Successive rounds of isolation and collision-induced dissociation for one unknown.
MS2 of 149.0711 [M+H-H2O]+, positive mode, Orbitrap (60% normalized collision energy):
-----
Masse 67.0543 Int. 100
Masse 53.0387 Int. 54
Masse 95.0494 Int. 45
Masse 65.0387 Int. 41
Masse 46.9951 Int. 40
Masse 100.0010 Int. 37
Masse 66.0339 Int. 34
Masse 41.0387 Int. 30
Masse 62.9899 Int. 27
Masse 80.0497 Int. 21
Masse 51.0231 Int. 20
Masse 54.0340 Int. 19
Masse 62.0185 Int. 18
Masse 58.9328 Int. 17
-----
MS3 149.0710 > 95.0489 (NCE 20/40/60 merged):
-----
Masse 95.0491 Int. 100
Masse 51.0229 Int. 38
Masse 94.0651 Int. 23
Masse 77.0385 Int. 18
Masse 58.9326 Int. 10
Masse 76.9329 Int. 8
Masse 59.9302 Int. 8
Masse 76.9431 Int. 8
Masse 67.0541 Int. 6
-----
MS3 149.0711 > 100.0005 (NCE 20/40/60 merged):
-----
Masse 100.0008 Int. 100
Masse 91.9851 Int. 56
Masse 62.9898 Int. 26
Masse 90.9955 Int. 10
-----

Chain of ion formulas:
C8H9N2O+ -(C2H2N2)-> C6H7O+
Neutral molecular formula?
C8H10N2O2
Structure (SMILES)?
O=C(O)c1n[nH]c2c1CCCC2
